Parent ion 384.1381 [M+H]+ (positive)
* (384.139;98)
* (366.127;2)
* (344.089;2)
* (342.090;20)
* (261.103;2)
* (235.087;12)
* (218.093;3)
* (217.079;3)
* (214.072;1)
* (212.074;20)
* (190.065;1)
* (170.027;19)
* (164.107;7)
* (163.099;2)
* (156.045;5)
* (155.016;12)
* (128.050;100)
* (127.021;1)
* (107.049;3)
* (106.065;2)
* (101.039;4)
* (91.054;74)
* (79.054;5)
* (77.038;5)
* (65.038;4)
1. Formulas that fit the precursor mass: C20H21N3O3S (+1.2 ppm), C18H18FN7S (-5.3 ppm), C25H21NOS (-9.3 ppm); 112 CHNOPSFCl formulas within 10 ppm
2. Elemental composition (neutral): C20H21N3O3S
3. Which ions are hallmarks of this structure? 91.054 = benzyl/tropylium; 77.038 = phenyl
4. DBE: 12
5. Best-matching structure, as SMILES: CC(C)NS(=O)(=O)c1cccc(CNC(=O)c2ccc3ccccc3n2)c1
6. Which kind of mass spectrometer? Bruker timsTOF Pro 2
7. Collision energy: stepped 20/40/60 eV
8. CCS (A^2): 192.0
